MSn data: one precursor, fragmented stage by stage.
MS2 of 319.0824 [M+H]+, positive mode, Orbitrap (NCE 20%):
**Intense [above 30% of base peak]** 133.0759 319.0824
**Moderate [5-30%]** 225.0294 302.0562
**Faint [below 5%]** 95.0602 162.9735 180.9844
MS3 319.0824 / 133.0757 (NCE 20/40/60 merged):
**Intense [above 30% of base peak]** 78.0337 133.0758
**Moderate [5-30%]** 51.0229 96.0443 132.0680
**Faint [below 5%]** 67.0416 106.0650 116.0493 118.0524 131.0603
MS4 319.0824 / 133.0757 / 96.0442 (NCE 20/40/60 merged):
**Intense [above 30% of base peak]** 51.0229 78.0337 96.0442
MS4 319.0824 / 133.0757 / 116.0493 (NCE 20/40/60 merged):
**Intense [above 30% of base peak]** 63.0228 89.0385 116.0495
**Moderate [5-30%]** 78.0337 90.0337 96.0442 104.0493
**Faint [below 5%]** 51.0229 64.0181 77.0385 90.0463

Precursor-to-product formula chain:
C15H13F2N4S+, minus C7H4F2N2S gives C8H9N2+, minus H3N gives C8H6N+
formula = C15H12F2N4S
smiles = Fc1cc(F)c2nc(NC3CN(c4ccccn4)C3)sc2c1
